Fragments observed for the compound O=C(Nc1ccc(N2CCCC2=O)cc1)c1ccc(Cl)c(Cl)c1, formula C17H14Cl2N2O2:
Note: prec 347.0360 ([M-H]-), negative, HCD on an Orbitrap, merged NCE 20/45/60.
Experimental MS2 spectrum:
strong (>30%): 347.036 [C17H13Cl2N2O2-]
medium (5-30%): 201.066 [C11H9N2O2-] 173.071 [C10H9N2O-] 144.961 [C6H3Cl2-]
weak (<5%): 41.998 [CNO-]
